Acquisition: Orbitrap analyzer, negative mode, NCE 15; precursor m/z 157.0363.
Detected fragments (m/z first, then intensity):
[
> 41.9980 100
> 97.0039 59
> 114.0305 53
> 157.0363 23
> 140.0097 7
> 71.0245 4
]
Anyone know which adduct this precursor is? [M-H]-
Which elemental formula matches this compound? C4H6N4O3
Do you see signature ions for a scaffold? 41.9980 = cyanate
Class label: Organoheterocyclic compounds > Azoles > Imidazoles
Identify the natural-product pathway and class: Alkaloids; Pseudoalkaloids
Groups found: imide, urea
Elucidated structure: C(N)(=O)NC1NC(=O)NC1=O
State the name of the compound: allantoin
Has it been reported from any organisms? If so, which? Aristolochia mollissima, Aristolochia kaempferi and others
